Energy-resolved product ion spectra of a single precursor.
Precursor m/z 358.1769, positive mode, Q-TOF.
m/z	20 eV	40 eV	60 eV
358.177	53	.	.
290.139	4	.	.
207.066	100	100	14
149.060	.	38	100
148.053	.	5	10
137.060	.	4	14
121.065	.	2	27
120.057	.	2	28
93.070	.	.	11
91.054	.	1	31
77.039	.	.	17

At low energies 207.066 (C11H11O4+) dominates the spectrum; 149.060 (C9H9O2+) does so at high energies.
- Anyone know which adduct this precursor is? [M+H]+
- Annotated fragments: 207.066 C11H11O4+, 149.060 C9H9O2+, 137.060 C8H9O2+, 121.065 C8H9O+, 120.057 C6H6N3+, 93.070 C7H9+, 91.054 C7H7+, 77.039 C6H5+
- Formula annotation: C19H23N3O4
- Resolved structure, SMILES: Cc1cc(C(=O)N2CCCC(n3cccn3)C2)cc(C)c1OCC(=O)O
- Name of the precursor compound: 2-{2,6-dimethyl-4-[3-(1H-pyrazol-1-yl)piperidine-1-carbonyl]phenoxy}acetic acid
